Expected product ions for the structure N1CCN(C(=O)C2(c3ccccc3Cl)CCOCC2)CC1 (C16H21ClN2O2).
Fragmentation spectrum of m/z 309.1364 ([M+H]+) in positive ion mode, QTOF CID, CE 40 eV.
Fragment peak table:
intense, >30%: 125.0160 [C7H6Cl+], 139.0318 [C8H8Cl+], 151.0318 [C9H8Cl+]
moderate, 5-30%: 103.0549 [C8H7+], 115.0552 [C9H7+], 116.0625 [C9H8+], 129.0706 [C10H9+], 130.0784 [C10H10+], 141.0706 [C11H9+], 142.0788 [C11H10+], 165.0474 [C10H10Cl+], 177.0474 [C11H10Cl+], 195.0577 [C11H12ClO+]
faint, <5%: 138.9953, 149.0159 [C9H6Cl+]
CCS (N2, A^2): 160.9
